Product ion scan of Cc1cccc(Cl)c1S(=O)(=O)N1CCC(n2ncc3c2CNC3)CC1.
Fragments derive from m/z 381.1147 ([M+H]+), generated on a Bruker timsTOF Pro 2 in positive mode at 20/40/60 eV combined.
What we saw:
strong (>30%): 125.0157 175.1107 270.0353 381.1153
medium (5-30%): 188.9775 218.0042 272.0401
